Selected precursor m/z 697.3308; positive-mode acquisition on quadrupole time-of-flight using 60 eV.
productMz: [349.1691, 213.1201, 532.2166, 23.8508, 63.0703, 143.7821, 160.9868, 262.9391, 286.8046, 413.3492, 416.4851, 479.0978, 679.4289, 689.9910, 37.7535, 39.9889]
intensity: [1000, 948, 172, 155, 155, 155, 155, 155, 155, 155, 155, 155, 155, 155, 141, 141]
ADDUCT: [2M+H]+
FORMULA: C17H24N4O2S
